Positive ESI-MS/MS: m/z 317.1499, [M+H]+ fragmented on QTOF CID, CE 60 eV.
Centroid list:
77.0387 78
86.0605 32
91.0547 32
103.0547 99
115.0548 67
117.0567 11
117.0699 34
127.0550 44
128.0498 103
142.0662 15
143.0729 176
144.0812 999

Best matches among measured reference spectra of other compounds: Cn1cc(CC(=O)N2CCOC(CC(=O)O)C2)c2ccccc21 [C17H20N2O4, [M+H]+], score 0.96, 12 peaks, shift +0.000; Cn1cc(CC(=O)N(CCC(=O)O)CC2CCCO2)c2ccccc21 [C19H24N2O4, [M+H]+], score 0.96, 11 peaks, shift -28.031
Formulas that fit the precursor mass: C17H20N2O4 (+1.0 ppm), C12H23F3N2O2S (-1.9 ppm), C13H27F2O2PS (-3.5 ppm), C8H19F3N8S (+6.6 ppm), C7H19ClF2N10 (-7.8 ppm); 46 CHNOPSFCl formulas within 10 ppm
Molecular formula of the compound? C17H20N2O4
Fragment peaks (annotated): 144.0812 C10H10N+; 143.0729 C10H9N+; 128.0498 C9H6N+
What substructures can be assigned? carboxylic acid; amide; benzene ring; indole; morpholine
Assigned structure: C(Cc1cn(C)c2ccccc12)C(=O)N1CCOC(C(=O)O)C1
